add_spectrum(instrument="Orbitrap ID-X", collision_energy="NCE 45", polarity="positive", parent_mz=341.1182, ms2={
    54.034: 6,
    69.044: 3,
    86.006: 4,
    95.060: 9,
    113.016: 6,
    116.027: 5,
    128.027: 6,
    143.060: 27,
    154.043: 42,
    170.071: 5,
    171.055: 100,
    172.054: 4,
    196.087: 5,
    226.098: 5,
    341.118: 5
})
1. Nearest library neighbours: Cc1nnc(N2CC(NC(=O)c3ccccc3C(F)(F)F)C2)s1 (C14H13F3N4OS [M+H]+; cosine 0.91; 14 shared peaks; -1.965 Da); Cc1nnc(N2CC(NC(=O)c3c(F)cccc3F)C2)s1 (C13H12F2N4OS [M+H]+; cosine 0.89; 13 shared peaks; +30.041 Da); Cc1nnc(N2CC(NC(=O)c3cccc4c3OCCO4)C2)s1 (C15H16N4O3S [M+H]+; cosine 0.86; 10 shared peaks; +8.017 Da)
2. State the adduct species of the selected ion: [M+H]+
3. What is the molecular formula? C16H16N6OS
4. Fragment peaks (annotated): 171.055 C10H7N2O+, 154.043 C6H8N3S+, 143.060 C9H7N2+, 128.027 C4H6N3S+, 113.016 C4H5N2S+
5. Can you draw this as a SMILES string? Cc1nnc(N2CC(NC(=O)c3cccc(-n4cccn4)c3)C2)s1
